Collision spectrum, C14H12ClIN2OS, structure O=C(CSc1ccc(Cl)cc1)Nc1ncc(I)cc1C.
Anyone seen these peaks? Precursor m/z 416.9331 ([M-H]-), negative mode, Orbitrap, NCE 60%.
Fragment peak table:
Dominant, > 30 %: [126.9042; 142.9718]
Intermediate, 5–30 %: [156.9875]
Minor, ≤ 5 %: [182.9665; 232.9567]
